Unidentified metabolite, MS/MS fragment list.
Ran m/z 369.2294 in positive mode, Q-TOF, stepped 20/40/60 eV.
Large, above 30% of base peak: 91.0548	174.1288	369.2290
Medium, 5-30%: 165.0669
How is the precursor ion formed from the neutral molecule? [M+H]+. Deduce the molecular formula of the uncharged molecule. C21H28N4O2. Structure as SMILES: Cc1c(C(=O)N(C)C2CCN(Cc3ccccc3)CC2)nn2c1OCCC2.
